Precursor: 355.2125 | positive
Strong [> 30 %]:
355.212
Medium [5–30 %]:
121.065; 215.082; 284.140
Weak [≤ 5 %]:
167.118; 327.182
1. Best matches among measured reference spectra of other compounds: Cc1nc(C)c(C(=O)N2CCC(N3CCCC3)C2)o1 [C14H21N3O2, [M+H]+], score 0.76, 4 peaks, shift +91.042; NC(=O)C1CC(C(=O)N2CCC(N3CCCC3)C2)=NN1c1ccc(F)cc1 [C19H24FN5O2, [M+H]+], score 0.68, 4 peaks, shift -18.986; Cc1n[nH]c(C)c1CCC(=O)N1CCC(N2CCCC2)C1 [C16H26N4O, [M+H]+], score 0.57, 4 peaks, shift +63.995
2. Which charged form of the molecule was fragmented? [M+H]+
3. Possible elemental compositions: C20H26N4O2 (-1.0 ppm), C17H35FO2S2 (-2.9 ppm), C17H32F2O3S (+3.4 ppm), C15H29F3N4S (-3.6 ppm); 19 CHNOPSFCl formulas within 5 ppm
4. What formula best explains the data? C20H26N4O2
5. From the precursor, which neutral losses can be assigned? C4H9N (pyrrolidine) to 284.140
6. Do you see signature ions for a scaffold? 121.065 = methoxybenzyl
7. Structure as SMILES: c1(C(=O)N2CCC(N3CCCC3)C2)cnn(Cc2ccc(OC)cc2)c1
8. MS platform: Orbitrap ID-X
9. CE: NCE 20
